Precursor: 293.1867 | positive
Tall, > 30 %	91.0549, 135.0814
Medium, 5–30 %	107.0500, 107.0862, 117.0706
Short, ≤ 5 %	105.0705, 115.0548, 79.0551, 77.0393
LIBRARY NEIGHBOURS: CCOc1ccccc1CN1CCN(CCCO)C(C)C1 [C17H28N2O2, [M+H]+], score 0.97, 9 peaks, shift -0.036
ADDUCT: [M+H]+
CANDIDATE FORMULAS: C9H24N8OS (+0.2 ppm), C16H24N2O3 (+2.5 ppm), C15H29ClO3 (-3.8 ppm); 14 CHNOPSFCl formulas within 10 ppm
FORMULA: C16H24N2O3
DIAGNOSTIC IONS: 91.0549 = benzyl/tropylium; 77.0393 = phenyl
SMILES: CCOc1ccccc1CN1CCN(CC(=O)O)C(C)C1
INSTRUMENT: Bruker timsTOF Pro 2
COLLISION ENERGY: 40 eV
CCS: 165.2
